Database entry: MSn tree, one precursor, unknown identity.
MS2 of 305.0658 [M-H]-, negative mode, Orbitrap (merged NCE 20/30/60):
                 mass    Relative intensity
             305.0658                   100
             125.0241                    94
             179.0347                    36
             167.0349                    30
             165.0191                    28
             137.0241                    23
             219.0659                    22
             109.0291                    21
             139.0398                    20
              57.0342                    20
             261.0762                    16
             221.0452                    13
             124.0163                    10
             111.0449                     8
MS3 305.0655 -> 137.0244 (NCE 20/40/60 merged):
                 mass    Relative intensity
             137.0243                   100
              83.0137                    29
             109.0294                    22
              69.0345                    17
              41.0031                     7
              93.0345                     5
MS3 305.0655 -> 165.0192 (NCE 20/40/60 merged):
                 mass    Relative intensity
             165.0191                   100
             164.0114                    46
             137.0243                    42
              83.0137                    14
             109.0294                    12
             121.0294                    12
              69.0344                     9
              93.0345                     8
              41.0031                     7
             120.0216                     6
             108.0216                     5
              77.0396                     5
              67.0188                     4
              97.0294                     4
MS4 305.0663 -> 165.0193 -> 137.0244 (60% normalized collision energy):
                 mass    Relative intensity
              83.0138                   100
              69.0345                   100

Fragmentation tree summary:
C15H13O7- -(C8H8O4)-> C7H5O3-
C15H13O7- -(C7H8O3)-> C8H5O4- -(CO)-> C7H5O3-
FORMULA	C15H14O7
CLASS	Phenylpropanoids and polyketides > Flavonoids > Flavans
NP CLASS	Shikimates and Phenylpropanoids / Flavonoids
SMILES	Oc1cc(O)c2c(c1)OC(c1cc(O)c(O)c(O)c1)C(O)C2
NAME	(-)-Epigallocatechin
REPORTED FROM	Camellia sinensis, Vitis vinifera, among others
